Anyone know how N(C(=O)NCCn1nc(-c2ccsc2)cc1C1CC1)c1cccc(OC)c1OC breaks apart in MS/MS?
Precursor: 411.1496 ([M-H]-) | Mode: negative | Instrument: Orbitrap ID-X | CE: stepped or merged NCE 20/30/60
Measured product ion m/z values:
peaks <- data.frame(mz = c(152.0709, 137.0474, 122.0241, 189.0483, 94.9802, 221.0922, 411.1484),
  I = c(100, 89, 68, 52, 11, 9, 9),
  assignment = c(NA, NA, NA, "C10H9N2S-", NA, "C11H13N2O3-", "C21H23N4O3S-"))
